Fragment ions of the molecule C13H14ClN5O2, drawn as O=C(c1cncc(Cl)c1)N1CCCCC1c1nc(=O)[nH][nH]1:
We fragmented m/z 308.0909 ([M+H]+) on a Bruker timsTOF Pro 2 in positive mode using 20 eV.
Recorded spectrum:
[308.0912, 100.0]
[290.0808, 4.7]
[239.0338, 2.3]
[223.0637, 5.4]
[209.0477, 13.7]
[152.0821, 34.6]
[139.9899, 34.1]
[111.9952, 2.4]
[84.0812, 7.3]
[70.0658, 4.7]
CCS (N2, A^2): 176.7
